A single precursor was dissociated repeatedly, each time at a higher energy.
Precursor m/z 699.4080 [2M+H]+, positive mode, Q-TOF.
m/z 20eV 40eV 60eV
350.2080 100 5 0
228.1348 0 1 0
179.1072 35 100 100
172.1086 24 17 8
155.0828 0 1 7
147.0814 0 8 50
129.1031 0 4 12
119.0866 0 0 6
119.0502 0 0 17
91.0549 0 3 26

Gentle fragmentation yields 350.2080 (C18H28N3O4+) as the main ion, while stronger fragmentation makes 179.1072 (C11H15O2+) the main ion.
Question: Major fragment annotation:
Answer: 350.2080 C18H28N3O4+, 179.1072 C11H15O2+, 172.1086 C7H14N3O2+, 147.0814 C10H11O+, 129.1031 C6H13N2O+, 119.0502 C8H7O+, 91.0549 C7H7+
Question: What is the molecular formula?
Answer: C18H27N3O4
Question: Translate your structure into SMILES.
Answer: O=C(NC1CCC(=O)N(C)C1)NC(COC)c1ccc(OCC)cc1
